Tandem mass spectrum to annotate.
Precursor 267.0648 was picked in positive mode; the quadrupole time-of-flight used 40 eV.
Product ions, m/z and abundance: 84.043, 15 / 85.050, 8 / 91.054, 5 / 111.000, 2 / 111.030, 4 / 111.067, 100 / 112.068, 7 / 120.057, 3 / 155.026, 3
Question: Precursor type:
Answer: [M+H]+
Question: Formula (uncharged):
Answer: C11H11ClN4O2
Question: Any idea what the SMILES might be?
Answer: CC(Oc1ccccc1Cl)C(=O)Nc1nnc[nH]1
